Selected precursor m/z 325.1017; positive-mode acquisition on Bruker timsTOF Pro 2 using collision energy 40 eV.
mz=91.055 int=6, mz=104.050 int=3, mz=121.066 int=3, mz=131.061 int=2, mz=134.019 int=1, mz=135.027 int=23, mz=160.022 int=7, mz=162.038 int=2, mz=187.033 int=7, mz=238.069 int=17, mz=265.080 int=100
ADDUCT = [M+H]+
FORMULA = C18H16N2O2S
FRAGMENTS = 265.080 C16H13N2S+; 187.033 C10H7N2S+; 160.022 C9H6NS+; 91.055 C7H7+
DIAGNOSTIC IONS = 91.055 = benzyl/tropylium
SMILES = COC(C(=O)Nc1nc(-c2ccccc2)cs1)c1ccccc1
